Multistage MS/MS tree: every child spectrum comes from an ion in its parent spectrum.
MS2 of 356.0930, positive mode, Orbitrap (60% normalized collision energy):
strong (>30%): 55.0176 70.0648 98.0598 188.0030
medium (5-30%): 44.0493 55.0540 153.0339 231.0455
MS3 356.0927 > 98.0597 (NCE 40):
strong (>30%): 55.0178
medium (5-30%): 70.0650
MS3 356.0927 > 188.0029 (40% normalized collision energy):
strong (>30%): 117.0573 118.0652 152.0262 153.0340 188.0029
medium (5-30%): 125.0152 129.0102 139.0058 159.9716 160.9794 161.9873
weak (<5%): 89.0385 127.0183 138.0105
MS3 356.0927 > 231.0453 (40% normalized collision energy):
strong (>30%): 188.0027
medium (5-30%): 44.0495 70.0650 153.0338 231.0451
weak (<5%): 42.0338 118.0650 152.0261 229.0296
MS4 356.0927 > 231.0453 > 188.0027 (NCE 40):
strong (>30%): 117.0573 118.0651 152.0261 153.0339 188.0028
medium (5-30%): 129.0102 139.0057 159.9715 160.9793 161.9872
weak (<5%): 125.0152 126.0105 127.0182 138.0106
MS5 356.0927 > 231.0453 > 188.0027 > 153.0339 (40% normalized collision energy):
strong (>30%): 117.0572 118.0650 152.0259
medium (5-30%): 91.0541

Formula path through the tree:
C16H20Cl2N3O2+ -(C11H12Cl2N2O)-> C5H8NO+
C16H20Cl2N3O2+ -(C8H12N2O2)-> C8H8Cl2N+
C16H20Cl2N3O2+ -(C6H7NO2)-> C10H13Cl2N2+ -(C2H5N)-> C8H8Cl2N+ -(Cl)-> C8H8ClN+
How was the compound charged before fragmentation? [M+H]+. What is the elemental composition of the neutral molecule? C16H19Cl2N3O2. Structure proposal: O=C1CCCC(C(=O)N2CCN(c3c(Cl)cccc3Cl)CC2)N1.
